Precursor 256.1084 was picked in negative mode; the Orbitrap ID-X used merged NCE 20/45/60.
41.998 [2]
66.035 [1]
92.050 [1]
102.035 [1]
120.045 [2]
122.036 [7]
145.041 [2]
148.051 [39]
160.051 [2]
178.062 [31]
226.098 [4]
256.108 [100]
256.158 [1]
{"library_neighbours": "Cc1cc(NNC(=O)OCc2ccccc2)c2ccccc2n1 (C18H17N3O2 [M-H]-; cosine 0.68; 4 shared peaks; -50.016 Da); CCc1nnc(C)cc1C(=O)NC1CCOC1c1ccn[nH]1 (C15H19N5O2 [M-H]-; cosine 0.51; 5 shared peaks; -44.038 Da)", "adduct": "[M-H]-", "neutral_mass": "257.1164", "formula": "C14H15N3O2", "fragments": "178.062 C8H8N3O2-, 148.051 C7H6N3O-, 122.036 C5H4N3O-", "diagnostic_ions": "41.998 = cyanate", "rdbe": "9", "smiles": "O=C(Nc1cc(C2CCCO2)n[nH]1)c1ccccc1"}
